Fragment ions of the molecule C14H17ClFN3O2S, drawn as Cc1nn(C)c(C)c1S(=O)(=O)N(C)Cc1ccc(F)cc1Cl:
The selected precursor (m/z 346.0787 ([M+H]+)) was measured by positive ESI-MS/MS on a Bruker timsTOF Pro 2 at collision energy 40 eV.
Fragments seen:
[68.050,3]|[95.061,2]|[109.076,13]|[110.084,100]|[125.071,24]|[143.006,79]|[155.028,7]|[173.038,19]|[175.054,4]|[202.065,9]|[346.080,6]
Collision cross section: 168.2
